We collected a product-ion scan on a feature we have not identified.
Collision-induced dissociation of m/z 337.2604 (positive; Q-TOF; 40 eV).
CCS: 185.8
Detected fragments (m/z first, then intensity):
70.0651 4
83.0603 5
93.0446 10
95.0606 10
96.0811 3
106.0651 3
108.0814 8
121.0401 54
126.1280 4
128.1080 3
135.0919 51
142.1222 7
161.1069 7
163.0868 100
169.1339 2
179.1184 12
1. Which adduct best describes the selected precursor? [M+H]+
2. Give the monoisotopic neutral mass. 336.2525
3. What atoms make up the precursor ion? C18H33N4O2+
4. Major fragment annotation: 179.1184 C10H15N2O+, 163.0868 C9H11N2O+, 161.1069 C10H13N2+, 135.0919 C8H11N2+, 121.0401 C6H5N2O+, 108.0814 C7H10N+, 95.0606 C5H7N2+, 93.0446 C5H5N2+
5. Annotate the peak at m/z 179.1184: C10H15N2O+
6. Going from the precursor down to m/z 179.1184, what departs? C8H18N2O
7. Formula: C18H32N4O2
8. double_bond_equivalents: 5
9. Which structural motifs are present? secondary amine, tertiary amine, morpholine, pyrazole
10. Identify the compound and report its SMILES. Cn1cc(C2OCCCC2CNCCN2CCOCC2(C)C)cn1
